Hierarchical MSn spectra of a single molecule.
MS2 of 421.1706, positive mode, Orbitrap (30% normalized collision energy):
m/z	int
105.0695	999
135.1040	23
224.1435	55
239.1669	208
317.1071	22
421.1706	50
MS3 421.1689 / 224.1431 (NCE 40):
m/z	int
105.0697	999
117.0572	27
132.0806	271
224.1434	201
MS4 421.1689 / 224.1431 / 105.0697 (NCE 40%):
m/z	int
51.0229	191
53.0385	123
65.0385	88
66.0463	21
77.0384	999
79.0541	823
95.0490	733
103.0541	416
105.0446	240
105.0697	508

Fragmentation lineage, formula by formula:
C23H25N4O2S+, minus C7H7N3O2S gives C16H18N+, minus C8H9N gives C8H9+
Ion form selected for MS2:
[M+H]+
Best-fit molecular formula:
C23H24N4O2S
Deduced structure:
Cc1ccccc1CN(c1ccc(C(C)C)cc1)S(=O)(=O)c1cccn2cnnc12
